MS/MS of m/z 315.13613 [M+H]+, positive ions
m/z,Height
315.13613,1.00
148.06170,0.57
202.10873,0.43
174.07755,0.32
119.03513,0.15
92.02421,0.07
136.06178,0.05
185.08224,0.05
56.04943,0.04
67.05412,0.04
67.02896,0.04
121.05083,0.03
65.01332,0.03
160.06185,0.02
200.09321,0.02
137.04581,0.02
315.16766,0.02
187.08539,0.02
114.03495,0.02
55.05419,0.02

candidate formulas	C15H15FN6O (-0.9 ppm), C18H14N6 (+2.7 ppm), C10H24ClN4O3P (+4.5 ppm); 25 CHNOPSFCl formulas within 5 ppm
formula	C15H15FN6O
smiles	Fc1ccc(OCC2CCN(c3ncnc4nc[nH]c34)C2)nc1
name	6-(3-{[(5-fluoropyridin-2-yl)oxy]methyl}pyrrolidin-1-yl)-9H-purine
instrument	Orbitrap ID-X, MSn scans merged into one pseudo-MS2
collision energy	stepped or merged NCE 20/40/45/60
